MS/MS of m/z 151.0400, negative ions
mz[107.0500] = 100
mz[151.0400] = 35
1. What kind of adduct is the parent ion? [M-H]-
2. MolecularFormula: C8H8O3
3. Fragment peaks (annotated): 107.0500 C7H7O-
4. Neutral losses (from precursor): CO2 (carbon dioxide) to 107.0500
5. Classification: Benzoic acids and derivatives
6. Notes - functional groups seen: carboxylic acid, alcohol, benzene ring
7. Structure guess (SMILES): c1(CO)ccccc1C(=O)O
8. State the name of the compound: 2-(HYDROXYMETHYL)BENZOIC ACID
9. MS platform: Orbitrap ID-X
10. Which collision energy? NCE 20
